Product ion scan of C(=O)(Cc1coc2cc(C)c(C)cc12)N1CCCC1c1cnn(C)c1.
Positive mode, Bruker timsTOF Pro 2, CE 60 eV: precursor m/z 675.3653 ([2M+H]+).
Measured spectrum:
70.0657 100 [C4H8N+], 135.0913 44 [C8H11N2+], 152.1204 5, 159.0823 17 [C11H11O+], 256.1331 12 [C16H18NO2+]
CCS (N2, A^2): 249.7
